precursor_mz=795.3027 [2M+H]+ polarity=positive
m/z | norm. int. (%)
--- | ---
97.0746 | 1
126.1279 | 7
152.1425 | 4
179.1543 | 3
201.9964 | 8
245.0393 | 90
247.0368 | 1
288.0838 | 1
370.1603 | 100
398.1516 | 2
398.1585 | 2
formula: C18H24FN3O4S
precursor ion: C36H49F2N6O8S2+
groups: amide; lactam; sulfonamide; benzene ring; piperazine; aryl fluoride
smiles: NS(=O)(=O)c1ccc(C(=O)N2CCNC(=O)C2CC2CCCCC2)c(F)c1
instrument: Bruker timsTOF Pro 2
collision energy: 60 eV
ccs: 266.2
